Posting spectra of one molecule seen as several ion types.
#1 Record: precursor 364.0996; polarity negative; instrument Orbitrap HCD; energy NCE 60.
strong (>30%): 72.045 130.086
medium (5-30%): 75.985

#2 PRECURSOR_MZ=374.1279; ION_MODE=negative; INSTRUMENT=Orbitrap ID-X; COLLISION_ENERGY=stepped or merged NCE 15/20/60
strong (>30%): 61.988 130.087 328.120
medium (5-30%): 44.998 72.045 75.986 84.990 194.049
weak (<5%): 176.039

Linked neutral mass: 329.1302 from 364.0996 as [M+Cl]-, 329.1297 from 374.1279 as [M+HCOO]-
MolecularFormula: C15H23NO5S
Which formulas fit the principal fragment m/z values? from the [M+HCOO]- precursor, 194.049 C6H12NO4S-; 176.039 C6H10NO3S-; 130.087 C6H12NO2-; 75.986 CH2NOS-; 72.045 C3H6NO-
Which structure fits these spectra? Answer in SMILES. COc1ccc(CCS(=O)(=O)NCC2(O)CCOCC2)cc1
